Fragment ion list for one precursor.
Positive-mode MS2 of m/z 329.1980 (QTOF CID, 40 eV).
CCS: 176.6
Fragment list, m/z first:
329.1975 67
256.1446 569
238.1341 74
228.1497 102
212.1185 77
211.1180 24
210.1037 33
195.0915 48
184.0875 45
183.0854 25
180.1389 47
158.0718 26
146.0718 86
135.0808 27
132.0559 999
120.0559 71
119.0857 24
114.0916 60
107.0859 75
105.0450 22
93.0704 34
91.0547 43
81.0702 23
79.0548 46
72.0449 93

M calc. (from [M+H]+): 329.1980 - 1.0073 = 328.1907 Da
10 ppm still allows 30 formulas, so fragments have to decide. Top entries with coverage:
C11H24N10S +0.3 ppm, 78%
C18H24N4O2 +2.4 ppm, 99%
C16H29N2O3P -2.6 ppm, 96%
C11H21FN10O +7.1 ppm, 97%
C16H23F3N4 +9.9 ppm, 78%
Result: C18H24N4O2 (+2.4 ppm, RDBE 9). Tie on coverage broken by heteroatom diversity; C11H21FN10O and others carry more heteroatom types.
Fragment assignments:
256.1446 C15H18N3O+, loss of C3H7NO
228.1497 C14H18N3+, loss of C4H7NO2
146.0718 C8H8N3+, loss of C10H17NO2
132.0559 C7H6N3+, loss of C11H19NO2
72.0449 C3H6NO+, loss of C15H19N3O
Answer: C18H24N4O2, CN(C)C(=O)C1CCC(C2CCN(c3ccncc3C#N)CC2)O1
